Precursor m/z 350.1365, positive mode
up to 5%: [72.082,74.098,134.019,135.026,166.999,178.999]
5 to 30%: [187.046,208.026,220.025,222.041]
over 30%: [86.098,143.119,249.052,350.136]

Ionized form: [M+H]+. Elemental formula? C17H23N3OS2. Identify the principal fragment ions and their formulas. 249.052 C12H13N2S2+, 220.025 C11H10NS2+, 208.026 C10H10NS2+, 143.119 C7H15N2O+, 86.098 C5H12N+. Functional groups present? amide, tertiary amine, thiophene, thiazole. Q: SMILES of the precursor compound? CCN(CC)C(=O)CN1CCc2sc(-c3csc(C)n3)cc2C1. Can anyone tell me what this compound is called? N,N-diethyl-2-[2-(2-methyl-1,3-thiazol-4-yl)-4H,5H,6H,7H-thieno[3,2-c]pyridin-5-yl]acetamide. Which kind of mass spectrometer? Bruker timsTOF Pro 2. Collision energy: 20/40/60 eV combined. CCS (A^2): 191.3.
